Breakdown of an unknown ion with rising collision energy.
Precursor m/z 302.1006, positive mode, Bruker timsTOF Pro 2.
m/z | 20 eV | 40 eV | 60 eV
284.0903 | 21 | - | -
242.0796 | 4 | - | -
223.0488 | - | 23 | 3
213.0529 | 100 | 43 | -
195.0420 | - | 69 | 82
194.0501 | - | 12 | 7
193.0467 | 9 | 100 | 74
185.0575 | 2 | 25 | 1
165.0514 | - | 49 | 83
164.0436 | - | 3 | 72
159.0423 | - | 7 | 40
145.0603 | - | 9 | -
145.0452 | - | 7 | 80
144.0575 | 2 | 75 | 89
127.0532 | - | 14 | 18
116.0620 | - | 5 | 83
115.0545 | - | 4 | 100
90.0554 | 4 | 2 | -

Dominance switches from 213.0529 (C11H8F3O+) to 115.0545 (C9H7+) across the collision energy range.
1. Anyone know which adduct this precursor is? [M+H]+
2. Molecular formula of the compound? C14H14F3NO3
3. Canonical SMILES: O=C(O)CCNC(=O)C1CC1c1cccc(C(F)(F)F)c1
